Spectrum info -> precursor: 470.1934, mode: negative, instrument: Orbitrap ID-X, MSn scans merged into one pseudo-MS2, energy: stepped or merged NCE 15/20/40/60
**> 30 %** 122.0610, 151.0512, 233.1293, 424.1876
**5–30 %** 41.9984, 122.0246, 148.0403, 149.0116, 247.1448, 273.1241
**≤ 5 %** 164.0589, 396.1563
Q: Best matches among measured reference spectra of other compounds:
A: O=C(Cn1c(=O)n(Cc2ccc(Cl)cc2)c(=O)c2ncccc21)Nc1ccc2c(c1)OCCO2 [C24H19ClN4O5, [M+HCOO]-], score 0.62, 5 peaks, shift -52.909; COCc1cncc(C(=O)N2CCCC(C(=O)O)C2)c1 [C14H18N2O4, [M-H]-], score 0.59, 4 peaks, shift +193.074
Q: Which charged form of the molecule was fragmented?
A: [M+HCOO]-
Q: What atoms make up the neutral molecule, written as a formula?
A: C23H27N3O5
Q: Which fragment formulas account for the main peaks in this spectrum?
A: 424.1876 C23H26N3O5-; 247.1448 C14H19N2O2-; 233.1293 C13H17N2O2-; 151.0512 C7H7N2O2-; 122.0610 C7H8NO-
Q: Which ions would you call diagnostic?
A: 41.9984 = cyanate
Q: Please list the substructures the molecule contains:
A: amide; benzene ring; pyrimidine
Q: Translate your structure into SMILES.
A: O=C(Cn1c2c(c(=O)n(C3CCCCC3)c1=O)CCC2)Nc1ccc2c(c1)OCCO2
